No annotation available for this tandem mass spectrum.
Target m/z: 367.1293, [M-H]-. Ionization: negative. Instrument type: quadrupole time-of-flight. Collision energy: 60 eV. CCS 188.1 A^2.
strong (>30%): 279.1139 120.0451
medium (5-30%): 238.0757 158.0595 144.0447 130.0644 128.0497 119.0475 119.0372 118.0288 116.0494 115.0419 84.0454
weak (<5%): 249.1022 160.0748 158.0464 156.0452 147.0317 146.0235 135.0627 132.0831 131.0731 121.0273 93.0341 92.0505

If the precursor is [M-H]-, then M = 367.1293 + 1.0073 = 368.1366 Da.
Taking C20H20N2O5 from the 102 candidates at 10 ppm (-1.8 ppm error, RDBE 12).
Here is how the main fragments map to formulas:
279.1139 C17H15N2O2-, loss of C3H4O3
120.0451 C7H6NO-, loss of C13H13NO4
118.0288 C7H4NO-, loss of C13H15NO4
116.0494 C8H6N-, loss of C12H13NO5
84.0454 C4H6NO-, loss of C16H13NO4
Which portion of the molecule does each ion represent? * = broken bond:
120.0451 *NC(=O)c1cccc(*)c1
118.0288 *NC(=O)c1cccc(*)c1
84.0454 *N1CCCC1=O
Assigned: 2-methoxy-5-({[3-(2-oxopyrrolidin-1-yl)phenyl]formamido}methyl)benzoic acid / C20H20N2O5 / COc1ccc(CNC(=O)c2cccc(N3CCCC3=O)c2)cc1C(=O)O
